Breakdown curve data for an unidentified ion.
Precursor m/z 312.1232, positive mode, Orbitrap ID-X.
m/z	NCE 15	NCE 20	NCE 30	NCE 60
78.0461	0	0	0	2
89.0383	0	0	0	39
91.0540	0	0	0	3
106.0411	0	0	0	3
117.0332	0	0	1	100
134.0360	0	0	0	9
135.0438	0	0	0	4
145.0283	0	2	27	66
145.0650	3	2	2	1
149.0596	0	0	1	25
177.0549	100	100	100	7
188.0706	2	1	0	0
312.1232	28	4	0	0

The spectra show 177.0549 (C10H9O3+) as the strongest signal at low energy, with 117.0332 (C8H5O+) taking its place at high energy.
Which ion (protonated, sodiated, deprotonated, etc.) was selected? [M+H-H2O]+. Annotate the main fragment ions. 177.0549 C10H9O3+; 149.0596 C9H9O2+; 145.0283 C9H5O2+; 117.0332 C8H5O+; 89.0383 C7H5+. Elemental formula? C18H19NO5. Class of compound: Phenylpropanoids and polyketides > Cinnamic acids and derivatives > Hydroxycinnamic acids and derivatives. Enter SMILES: COc1cc(C=CC(=O)NCC(O)c2ccc(O)cc2)ccc1O. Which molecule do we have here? N-trans-Feruloyloctopamine. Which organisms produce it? Solanum melongena, Caroxylon tetrandrum, Solanum tuberosum, among others.
